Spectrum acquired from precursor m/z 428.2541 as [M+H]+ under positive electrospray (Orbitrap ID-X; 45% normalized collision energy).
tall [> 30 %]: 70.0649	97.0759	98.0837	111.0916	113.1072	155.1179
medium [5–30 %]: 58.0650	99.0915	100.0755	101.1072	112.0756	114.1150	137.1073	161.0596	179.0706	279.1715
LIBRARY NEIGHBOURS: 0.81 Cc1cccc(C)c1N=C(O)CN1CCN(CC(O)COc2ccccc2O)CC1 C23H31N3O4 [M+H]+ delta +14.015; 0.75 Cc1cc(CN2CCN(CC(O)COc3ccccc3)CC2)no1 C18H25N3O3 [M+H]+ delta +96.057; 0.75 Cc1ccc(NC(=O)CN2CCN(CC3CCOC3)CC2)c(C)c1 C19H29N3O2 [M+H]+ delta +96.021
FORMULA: C24H33N3O4
FRAGMENTS: 155.1179 C8H15N2O+, 113.1072 C6H13N2+, 98.0837 C5H10N2+, 97.0759 C5H9N2+, 70.0649 C4H8N+
CLASS: Anisoles
NAME: ranolazine
SMILES: COc1ccccc1OCC(O)CN1CCN(CC(=O)Nc2c(C)cccc2C)CC1
